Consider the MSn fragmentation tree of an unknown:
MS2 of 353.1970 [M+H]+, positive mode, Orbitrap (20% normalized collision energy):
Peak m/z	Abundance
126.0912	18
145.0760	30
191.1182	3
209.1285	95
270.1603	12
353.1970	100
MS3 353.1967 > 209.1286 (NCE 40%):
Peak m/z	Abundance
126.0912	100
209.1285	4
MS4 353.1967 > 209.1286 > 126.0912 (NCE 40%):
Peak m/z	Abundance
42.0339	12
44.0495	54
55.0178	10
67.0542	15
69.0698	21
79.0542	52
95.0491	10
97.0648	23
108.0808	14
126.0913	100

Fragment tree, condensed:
C20H25N4O2+ -(C9H8N2)-> C11H17N2O2+ -(C4H5NO)-> C7H12NO+
Empirical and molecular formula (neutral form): C20H24N4O2
Tentative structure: Cc1cc(CNC2CC(Cn3ccnc3-c3ccccc3)CC2O)no1
